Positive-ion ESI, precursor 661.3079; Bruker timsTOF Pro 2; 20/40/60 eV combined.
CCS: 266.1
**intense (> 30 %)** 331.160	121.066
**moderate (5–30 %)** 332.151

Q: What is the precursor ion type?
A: [2M+H]+
Q: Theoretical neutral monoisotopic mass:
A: 330.1514
Q: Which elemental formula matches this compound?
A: C17H22N4OS
Q: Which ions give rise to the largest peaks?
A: 331.160 C17H23N4OS+, 121.066 C8H9O+
Q: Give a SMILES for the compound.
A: COc1ccc(CN2CCN(c3nnc(C4CC4)s3)CC2)cc1
